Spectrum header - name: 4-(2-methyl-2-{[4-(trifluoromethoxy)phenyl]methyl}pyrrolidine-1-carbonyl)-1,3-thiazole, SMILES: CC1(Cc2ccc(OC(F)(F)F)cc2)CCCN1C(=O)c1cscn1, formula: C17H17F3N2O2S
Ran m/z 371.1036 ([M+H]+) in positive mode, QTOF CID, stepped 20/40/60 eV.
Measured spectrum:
abundant (> 30 %): 111.9857, 175.0372, 371.1040 | less abundant (5–30 %): 83.9912, 109.0453, 129.0123, 141.0123, 189.0530, 201.0529, 243.0998 | low abundance (≤ 5 %): 68.9957, 103.0550, 115.0548
CCS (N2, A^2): 175.4
